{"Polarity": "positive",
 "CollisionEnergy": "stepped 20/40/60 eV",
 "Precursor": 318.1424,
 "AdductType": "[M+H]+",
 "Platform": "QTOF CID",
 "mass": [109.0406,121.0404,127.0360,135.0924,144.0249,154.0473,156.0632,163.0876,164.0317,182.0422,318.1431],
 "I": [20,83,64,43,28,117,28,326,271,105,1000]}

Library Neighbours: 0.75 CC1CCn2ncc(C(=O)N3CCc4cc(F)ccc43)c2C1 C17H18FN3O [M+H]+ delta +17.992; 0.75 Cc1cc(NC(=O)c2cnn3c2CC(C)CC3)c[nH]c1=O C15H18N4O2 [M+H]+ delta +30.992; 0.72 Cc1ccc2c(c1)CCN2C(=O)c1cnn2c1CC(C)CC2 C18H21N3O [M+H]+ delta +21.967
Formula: C17H17F2N3O
Smiles: CC1CCn2ncc(C(=O)N3CCc4cc(F)c(F)cc43)c2C1
Name: 5,6-difluoro-1-{5-methyl-4H,5H,6H,7H-pyrazolo[1,5-a]pyridine-3-carbonyl}-2,3-dihydro-1H-indole
